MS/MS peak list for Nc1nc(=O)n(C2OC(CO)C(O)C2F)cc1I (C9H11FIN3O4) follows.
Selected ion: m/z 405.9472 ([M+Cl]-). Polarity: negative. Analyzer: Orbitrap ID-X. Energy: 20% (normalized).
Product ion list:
30-100%: 61.988; 126.905 [I-]; 349.961; 369.970 [C9H10FIN3O4-]; 405.946
5-30%: 94.980; 326.964 [C8H9FIN2O3-]
